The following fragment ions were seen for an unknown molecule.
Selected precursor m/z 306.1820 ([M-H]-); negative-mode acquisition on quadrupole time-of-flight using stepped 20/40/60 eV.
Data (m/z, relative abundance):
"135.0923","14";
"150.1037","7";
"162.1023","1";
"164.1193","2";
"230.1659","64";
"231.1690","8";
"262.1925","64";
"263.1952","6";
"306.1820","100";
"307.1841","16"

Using [M-H]-, the arithmetic 306.1820 + 1.0073 gives 307.1893 Da for M.
How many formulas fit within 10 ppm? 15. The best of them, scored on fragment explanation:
C16H25N3O3 -1.0 ppm, 88%
C10H26N7O2P +2.3 ppm, 87%
C9H22FN9O2 +4.0 ppm, 87%
C14H30NO4P -6.4 ppm, 75%
C15H30ClNO3 -7.0 ppm, 75%
Tie-break: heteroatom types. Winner C16H25N3O3 (-1.0 ppm, RDBE 6); runner-up C10H26N7O2P needs more element kinds.
Going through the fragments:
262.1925 C15H24N3O-, loss of carbon dioxide (CO2)
230.1659 C14H20N3-, loss of C2H4O3
150.1037 C8H12N3-, loss of C8H12O3
135.0923 C8H11N2-, loss of C8H13NO3
These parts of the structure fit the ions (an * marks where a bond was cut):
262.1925 *C1(COC)CCCN(c2cc(C(C)(C)C)ncn2)C1
230.1659 *CC1(*)CCCN(c2cc(C(C)(C)C)ncn2)C1
150.1037 *N(*)c1cc(C(C)(C)C)ncn1
135.0923 *c1cc(C(C)(C)C)ncn1
Spectrum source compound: COCC1(C(=O)O)CCCN(c2cc(C(C)(C)C)ncn2)C1, C16H25N3O3.
Stereo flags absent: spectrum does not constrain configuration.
